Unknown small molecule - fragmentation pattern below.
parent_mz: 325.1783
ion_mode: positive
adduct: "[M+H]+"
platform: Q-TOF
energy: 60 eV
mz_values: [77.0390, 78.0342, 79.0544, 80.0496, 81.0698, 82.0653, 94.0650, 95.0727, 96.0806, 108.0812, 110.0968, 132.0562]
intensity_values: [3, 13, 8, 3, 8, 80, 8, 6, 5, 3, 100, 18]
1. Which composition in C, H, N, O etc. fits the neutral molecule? C17H20N6O
2. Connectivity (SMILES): c1cncc(-c2noc(CN3CCCCC3Cn3cccn3)n2)c1
